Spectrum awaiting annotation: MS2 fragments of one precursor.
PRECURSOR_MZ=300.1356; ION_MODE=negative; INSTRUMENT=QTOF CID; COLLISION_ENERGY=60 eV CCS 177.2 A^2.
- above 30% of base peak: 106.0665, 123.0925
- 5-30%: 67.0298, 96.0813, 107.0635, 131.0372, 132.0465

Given [M-H]-, one obtains M = 300.1356 + 1.0073 = 301.1429 Da.
Mass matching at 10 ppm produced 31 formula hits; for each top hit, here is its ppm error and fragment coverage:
C16H19N3O3 +0.8 ppm, 100%
C9H19N9OS -1.5 ppm, 100%
C14H16FN7 -7.5 ppm, 100%
C12H15N9O +9.7 ppm, 100%
Same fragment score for C16H19N3O3 and C14H16FN7; reported formula C16H19N3O3 (error +0.8 ppm, RDBE 9).
Annotated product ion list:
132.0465 C8H6NO-, loss of C8H12N2O2
123.0925 C7H11N2-, loss of C9H7NO3
107.0635 C6H7N2-, loss of C10H11NO3
106.0665 C7H8N-, loss of C9H10N2O3
67.0298 C3H3N2-, loss of C13H15NO3
Bond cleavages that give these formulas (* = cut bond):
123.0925 *c1cnn(CC(C)C)c1
106.0665 *Cc1ccccc1N*
67.0298 *c1cnn(*)c1
The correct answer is 2-{2-[1-(2-methylpropyl)-1H-pyrazole-4-amido]phenyl}acetic acid, C16H19N3O3, SMILES CC(C)Cn1cc(C(=O)Nc2ccccc2CC(=O)O)cn1.
